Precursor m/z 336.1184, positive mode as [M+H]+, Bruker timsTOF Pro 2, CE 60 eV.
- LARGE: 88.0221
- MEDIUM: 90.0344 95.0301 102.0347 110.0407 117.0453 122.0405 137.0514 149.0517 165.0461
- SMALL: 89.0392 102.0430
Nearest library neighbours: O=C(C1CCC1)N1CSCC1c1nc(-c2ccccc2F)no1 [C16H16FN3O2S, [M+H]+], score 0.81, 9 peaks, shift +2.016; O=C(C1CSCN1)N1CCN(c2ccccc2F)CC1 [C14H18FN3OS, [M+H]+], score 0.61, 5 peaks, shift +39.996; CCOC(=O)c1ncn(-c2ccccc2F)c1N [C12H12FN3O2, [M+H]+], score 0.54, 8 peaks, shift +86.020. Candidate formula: C16H18FN3O2S. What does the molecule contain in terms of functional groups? amide; thioether; benzene ring; aryl fluoride. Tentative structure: CC(C)(C)C(=O)N1CSCC1c1nc(-c2ccccc2F)no1.
